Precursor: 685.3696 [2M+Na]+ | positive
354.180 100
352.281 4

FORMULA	C18H25N3O3
INSTRUMENT	Bruker timsTOF Pro 2
COLLISION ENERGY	40 eV
CCS	269.9
